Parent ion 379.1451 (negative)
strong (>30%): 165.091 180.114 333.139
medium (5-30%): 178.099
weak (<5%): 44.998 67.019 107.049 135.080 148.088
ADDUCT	[M+HCOO]-
NEUTRAL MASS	334.1463
CANDIDATE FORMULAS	C11H25F2N2O5P (-0.1 ppm), C16H22N4O2S (+1.6 ppm), C11H23ClN8S (+4.2 ppm); 24 CHNOPSFCl formulas within 5 ppm
FORMULA	C16H22N4O2S
NEUTRAL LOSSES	CH2O2 (formic acid from the adduct) to 333.139
SMILES	CC(NC(=O)Nc1cc(C2CCCOC2)nn1C)c1cccs1
INSTRUMENT	Orbitrap ID-X, MSn scans merged into one pseudo-MS2
COLLISION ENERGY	merged NCE 15/20/40/60
